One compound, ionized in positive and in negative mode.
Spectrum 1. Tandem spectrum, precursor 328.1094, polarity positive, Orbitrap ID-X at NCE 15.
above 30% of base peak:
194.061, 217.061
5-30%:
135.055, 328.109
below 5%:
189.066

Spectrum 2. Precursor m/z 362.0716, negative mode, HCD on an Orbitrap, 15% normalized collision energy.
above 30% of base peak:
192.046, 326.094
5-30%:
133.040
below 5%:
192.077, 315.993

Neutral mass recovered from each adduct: 327.1021 from 328.1094 as [M+H]+, 327.1022 from 362.0716 as [M+Cl]-.
{"formula": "C17H14FN3O3", "fragments": "from the [M+Cl]- precursor, 326.094 C17H13FN3O3-", "smiles": "O=C(CCC(=O)Nc1noc2ccccc12)Nc1ccc(F)cc1"}
